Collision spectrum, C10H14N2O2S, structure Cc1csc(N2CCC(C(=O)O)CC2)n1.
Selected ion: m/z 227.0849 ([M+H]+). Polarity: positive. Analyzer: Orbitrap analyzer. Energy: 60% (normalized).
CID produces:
BIG PEAKS (> 30 %): 127.0321. MID-SIZE PEAKS (5–30 %): 44.9792	55.0540	67.0539	73.0103	100.0212	113.0291	115.0322	153.0478	181.0792. SMALL PEAKS (≤ 5 %): 139.0321	179.0636.
